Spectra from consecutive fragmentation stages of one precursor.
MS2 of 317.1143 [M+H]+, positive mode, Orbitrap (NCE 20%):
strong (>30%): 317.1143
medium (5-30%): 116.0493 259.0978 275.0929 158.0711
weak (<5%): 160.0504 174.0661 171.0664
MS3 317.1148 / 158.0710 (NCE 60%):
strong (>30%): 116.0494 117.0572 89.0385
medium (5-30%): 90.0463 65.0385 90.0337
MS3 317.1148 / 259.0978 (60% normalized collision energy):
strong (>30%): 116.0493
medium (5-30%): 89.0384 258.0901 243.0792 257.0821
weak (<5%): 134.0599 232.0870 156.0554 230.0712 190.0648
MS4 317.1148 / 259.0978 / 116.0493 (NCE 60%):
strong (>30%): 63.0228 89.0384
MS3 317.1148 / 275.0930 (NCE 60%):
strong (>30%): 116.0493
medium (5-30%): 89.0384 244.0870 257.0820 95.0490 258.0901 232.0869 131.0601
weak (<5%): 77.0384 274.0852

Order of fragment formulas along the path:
C17H13N6O+, minus CH2N2O gives C16H11N4+, minus C8H5N3 gives C8H6N+
C17H13N6O+, minus CH2N2 gives C16H11N4O+
FORMULA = C17H12N6O
SMILES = n1onc(-c2nc3ccccc3n2Cc2ccccc2C#N)c1N
